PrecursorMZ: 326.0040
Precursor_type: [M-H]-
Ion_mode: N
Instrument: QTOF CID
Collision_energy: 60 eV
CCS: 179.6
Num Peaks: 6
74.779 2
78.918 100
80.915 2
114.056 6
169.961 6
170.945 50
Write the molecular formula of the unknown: C13H14BrNO4
Which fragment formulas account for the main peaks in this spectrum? 170.945 C6H4BrO-; 114.056 C5H8NO2-; 78.918 Br-
Structure, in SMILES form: O=C(O)C1CCN(C(=O)COc2ccc(Br)cc2)C1
Can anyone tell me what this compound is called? 1-[2-(4-bromophenoxy)acetyl]pyrrolidine-3-carboxylic acid
